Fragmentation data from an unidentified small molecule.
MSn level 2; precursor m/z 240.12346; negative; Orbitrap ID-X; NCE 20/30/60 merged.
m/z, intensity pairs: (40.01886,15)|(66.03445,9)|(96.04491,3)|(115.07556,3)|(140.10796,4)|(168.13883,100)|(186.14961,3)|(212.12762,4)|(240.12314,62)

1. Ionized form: [M-H]-
2. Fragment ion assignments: 212.12762 C11H18NO3-, 168.13883 C10H18NO-, 140.10796 C8H14NO-, 66.03445 C4H4N-, 40.01886 C2H2N-
3. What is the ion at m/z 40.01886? C2H2N-
4. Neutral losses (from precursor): CO (carbon monoxide) to 212.12762
5. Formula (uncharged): C12H19NO4
6. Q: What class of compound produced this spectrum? Organic acids and derivatives > Carboxylic acids and derivatives > Amino acids, peptides, and analogues
7. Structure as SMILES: CCC(C)(C)C(=O)C(=O)N1CCCC1C(=O)O
